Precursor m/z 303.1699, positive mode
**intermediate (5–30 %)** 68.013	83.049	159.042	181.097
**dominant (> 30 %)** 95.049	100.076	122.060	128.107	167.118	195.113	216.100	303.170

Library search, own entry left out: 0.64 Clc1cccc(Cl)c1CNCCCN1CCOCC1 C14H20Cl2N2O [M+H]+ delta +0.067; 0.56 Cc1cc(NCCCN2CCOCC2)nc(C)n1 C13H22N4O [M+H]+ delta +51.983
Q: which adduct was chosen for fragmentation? [M+H]+
MONOISOTOPIC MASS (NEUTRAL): 302.1630
Candidate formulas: C17H22N2O3 (-1.4 ppm), C12H23ClN6O (+1.4 ppm), C17H25ClF2 (+4.4 ppm); 13 CHNOPSFCl formulas within 5 ppm
What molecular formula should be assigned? C17H22N2O3
Which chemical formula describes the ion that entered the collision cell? C17H23N2O3+
What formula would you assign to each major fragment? 195.113 C10H15N2O2+, 181.097 C9H13N2O2+, 167.118 C9H15N2O+, 122.060 C7H8NO+, 95.049 C6H7O+, 83.049 C5H7O+, 68.013 C3H2NO+
Tentative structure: Cc1ccccc1OCC(=O)NN=C1CC(=O)CC(C)(C)C1
Instrument: Orbitrap ID-X, MSn scans merged into one pseudo-MS2
Which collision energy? merged NCE 20/30/40/45/60
